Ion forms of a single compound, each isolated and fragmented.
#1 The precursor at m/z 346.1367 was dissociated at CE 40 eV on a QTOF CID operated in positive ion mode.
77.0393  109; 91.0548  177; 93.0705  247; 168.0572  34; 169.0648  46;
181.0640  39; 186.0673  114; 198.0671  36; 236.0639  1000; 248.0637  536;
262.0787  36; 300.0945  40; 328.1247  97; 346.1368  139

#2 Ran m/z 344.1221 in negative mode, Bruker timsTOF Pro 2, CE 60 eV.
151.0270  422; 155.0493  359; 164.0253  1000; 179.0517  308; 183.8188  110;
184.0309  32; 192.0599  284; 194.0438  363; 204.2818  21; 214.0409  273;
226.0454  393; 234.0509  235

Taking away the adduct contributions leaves 345.1294 from 346.1367 as [M+H]+; 345.1294 from 344.1221 as [M-H]-.
Question: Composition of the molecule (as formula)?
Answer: C18H17F2N3O2
Question: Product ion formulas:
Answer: from the [M-H]- precursor, 194.0438 C10H6F2NO-, 184.0309 C10H3FN3-, 164.0253 C10H2N3-
Question: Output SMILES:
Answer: N#Cc1cnc2ccc(OC(F)F)cc2c1NCC1CC2CCC1O2
